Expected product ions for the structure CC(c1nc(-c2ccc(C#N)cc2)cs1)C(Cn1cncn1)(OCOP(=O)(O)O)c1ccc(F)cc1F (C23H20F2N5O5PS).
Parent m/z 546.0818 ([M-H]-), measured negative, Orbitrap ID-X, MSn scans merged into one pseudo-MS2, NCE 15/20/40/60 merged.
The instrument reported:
Large (> 30 %): 78.959 [O3P-] 96.969 [H2O4P-]
Small (≤ 5 %): 62.964 [O2P-]
